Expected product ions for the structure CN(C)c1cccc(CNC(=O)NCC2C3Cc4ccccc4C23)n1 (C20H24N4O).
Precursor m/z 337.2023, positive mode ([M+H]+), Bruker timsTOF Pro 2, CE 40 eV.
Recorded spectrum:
    Peak m/z       I(rel)
=========================
      94.065           98
      95.073           48
     106.065          194
     120.069           23
     127.055           21
     128.063          118
     135.092         1000
     143.086          112
     152.119           87
     178.098          231
